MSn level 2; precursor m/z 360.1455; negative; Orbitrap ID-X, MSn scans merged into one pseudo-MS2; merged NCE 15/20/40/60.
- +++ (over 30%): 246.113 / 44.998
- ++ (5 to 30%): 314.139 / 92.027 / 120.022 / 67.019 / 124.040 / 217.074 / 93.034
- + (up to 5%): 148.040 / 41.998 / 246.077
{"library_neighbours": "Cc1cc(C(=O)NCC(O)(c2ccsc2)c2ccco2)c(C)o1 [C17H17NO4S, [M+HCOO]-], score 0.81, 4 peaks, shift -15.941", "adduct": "[M+HCOO]-", "candidate_formulas": "C18H21NO4 (+0.8 ppm), C11H21N7O2S (-1.4 ppm), C13H24F3NO2S (-2.2 ppm), C11H18F5N5 (-3.0 ppm), C13H21F4NO3 (+4.9 ppm); 16 CHNOPSFCl formulas within 5 ppm", "formula": "C18H21NO4", "precursor_ion": "C19H22NO6-", "smiles": "CCOc1ccc(C(=O)NCC(O)(c2ccco2)C2CC2)cc1"}
